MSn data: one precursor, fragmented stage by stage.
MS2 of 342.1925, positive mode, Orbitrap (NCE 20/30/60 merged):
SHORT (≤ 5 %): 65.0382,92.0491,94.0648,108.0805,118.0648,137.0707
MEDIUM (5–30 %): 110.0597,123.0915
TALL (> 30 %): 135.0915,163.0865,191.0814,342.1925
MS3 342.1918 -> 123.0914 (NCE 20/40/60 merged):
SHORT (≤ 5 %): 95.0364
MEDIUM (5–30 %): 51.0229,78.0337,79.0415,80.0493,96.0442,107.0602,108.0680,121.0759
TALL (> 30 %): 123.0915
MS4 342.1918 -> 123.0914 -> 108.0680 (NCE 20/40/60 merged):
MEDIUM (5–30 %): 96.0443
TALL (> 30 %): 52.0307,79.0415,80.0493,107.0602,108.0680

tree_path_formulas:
C18H24N5O2+ -(C11H13N3O2)-> C7H11N2+ -(CH3)-> C6H8N2+
{"adduct": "[M+H]+", "formula": "C18H23N5O2", "smiles": "CC(C(=O)NCc1cccnc1N(C)C)n1nc2c(cc1=O)CCC2"}
